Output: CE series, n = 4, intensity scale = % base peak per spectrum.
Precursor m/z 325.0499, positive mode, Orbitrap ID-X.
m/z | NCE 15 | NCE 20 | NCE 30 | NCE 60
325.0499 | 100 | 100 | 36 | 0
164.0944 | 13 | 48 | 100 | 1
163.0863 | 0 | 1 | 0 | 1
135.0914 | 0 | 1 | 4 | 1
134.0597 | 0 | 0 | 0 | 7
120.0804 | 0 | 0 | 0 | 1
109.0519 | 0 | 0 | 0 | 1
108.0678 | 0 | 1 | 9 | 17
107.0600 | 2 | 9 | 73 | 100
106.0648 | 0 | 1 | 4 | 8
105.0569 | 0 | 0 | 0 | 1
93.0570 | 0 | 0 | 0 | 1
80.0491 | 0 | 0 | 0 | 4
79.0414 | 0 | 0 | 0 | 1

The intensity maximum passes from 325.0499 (C15H15Cl2N2O2+) at low energy to 107.0600 (C6H7N2+) at high energy.
1. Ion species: [M+H]+
2. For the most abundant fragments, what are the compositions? 164.0944 C9H12N2O+; 108.0678 C6H8N2+; 107.0600 C6H7N2+
3. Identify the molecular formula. C15H14Cl2N2O2
4. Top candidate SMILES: CC(Oc1ccc(Cl)cc1Cl)C(=O)NCc1ccncc1
